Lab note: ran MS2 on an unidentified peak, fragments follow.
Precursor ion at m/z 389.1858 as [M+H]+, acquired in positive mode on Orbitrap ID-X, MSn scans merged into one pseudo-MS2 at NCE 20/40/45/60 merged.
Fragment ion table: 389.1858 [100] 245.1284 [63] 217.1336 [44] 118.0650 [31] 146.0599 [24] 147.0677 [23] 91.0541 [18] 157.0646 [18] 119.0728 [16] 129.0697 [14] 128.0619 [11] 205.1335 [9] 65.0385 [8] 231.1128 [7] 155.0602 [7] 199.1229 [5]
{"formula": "C24H24N2O3", "smiles": "Cc1cc(NC(=O)COc2ccc3ccccc3c2)ccc1N1CCCCC1=O"}
